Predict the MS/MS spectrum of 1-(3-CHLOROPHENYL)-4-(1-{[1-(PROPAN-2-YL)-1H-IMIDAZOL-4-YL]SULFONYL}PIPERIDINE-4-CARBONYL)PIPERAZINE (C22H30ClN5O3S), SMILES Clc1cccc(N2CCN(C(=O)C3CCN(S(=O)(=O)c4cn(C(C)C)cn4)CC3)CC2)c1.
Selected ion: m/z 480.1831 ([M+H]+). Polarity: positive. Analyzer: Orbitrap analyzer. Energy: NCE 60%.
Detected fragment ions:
(256.1109, 19) C11H18N3O2S+
(202.0641, 70) C7H12N3O2S+
(197.0836, 15) C10H14ClN2+
(191.0481, 100) C6H11N2O3S+
(160.0171, 25) C4H6N3O2S+
(159.0583, 11) C6H11N2OS+
(157.0426, 15) C6H9N2OS+
(154.0417, 6) C8H9ClN+
(149.0012, 14)
(141.0476, 17)
(114.0368, 6) C5H8NS+
(110.0594, 10) C6H8NO+
(83.0724, 9) C5H9N+
(82.0647, 31) C5H8N+
(70.0647, 8) C4H8N+
(67.0538, 12) C5H7+
